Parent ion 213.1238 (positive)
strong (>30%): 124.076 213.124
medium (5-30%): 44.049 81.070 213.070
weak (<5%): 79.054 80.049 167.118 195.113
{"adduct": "[M+H]+", "neutral_mass": "212.1161", "candidate_formulas": "C10H16N2O3 (+2.0 ppm), C8H18F2N2S (+3.1 ppm), C7H17FN2O4 (-3.4 ppm)", "formula": "C10H16N2O3", "groups": "carboxylic acid, urea, piperidine, pyrrolidine", "smiles": "CC(NC(=O)N1CC2CCC1C2)C(=O)O", "instrument": "Orbitrap ID-X", "collision_energy": "NCE 15"}
